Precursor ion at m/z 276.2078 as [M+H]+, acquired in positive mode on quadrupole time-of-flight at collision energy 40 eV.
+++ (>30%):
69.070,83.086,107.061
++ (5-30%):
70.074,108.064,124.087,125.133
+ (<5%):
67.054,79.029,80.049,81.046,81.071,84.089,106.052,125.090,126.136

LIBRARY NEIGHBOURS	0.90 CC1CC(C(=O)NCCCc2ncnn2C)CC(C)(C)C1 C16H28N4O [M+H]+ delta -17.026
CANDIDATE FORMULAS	C13H26FN3O2 (-1.4 ppm), C16H25N3O (+2.8 ppm), C9H22FN9 (+8.4 ppm), C13H29N3OS (-9.5 ppm); 6 CHNOPSFCl formulas within 10 ppm
FORMULA	C16H25N3O
SMILES	CC1CC(C(=O)NC(C)c2cnccn2)CC(C)(C)C1
NAME	3,3,5-trimethyl-N-[(1S)-1-(pyrazin-2-yl)ethyl]cyclohexane-1-carboxamide
